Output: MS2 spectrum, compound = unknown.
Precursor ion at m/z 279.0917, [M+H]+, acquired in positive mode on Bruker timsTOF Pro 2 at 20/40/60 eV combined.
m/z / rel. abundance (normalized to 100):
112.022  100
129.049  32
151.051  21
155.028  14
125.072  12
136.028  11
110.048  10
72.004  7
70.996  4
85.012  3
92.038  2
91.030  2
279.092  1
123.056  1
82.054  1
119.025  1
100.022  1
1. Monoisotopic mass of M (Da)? 278.0837
2. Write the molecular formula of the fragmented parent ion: C12H15N4O2S+
3. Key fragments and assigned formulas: 151.051 C7H7N2O2+, 129.049 C5H9N2S+, 112.022 C5H6NS+
4. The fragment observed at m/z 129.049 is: C5H9N2S+
5. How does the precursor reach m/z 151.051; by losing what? C5H8N2S
6. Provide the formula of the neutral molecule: C12H14N4O2S
7. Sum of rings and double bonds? 8
8. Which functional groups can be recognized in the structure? methoxy, urea, pyridine, thiazole
9. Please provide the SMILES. s1cc(C)nc1CNC(=O)Nc1cccnc1OC
